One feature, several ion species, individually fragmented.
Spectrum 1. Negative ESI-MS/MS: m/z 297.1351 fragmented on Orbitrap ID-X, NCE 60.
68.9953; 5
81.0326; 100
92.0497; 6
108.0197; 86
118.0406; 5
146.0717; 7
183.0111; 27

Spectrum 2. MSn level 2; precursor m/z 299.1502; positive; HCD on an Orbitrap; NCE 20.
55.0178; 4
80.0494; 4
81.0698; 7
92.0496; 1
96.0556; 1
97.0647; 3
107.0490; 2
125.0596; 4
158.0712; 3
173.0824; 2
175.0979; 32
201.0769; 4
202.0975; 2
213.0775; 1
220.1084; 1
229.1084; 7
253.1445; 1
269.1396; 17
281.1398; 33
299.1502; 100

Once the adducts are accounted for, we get 298.1424 from 297.1351 as [M-H]-, 298.1429 from 299.1502 as [M+H]+.
- Give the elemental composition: C16H18N4O2
- Which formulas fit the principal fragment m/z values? from the [M-H]- precursor, 146.0717 C8H8N3-, 118.0406 C6H4N3-, 108.0197 C4H2N3O-, 92.0497 C6H6N-, 81.0326 C3H3N3-
- Which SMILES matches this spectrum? c1cnccc1Cn1cc(NC(=O)C2CC23CCOC3)cn1
